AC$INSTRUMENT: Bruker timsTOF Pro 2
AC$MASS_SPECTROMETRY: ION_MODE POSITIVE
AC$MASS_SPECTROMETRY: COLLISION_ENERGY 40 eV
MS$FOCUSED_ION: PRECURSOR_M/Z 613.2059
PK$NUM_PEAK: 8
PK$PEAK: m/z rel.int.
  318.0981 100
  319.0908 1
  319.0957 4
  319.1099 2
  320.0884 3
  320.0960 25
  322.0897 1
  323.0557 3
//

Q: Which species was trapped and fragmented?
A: [2M+Na]+
Q: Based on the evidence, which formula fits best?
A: C14H18ClN3O2
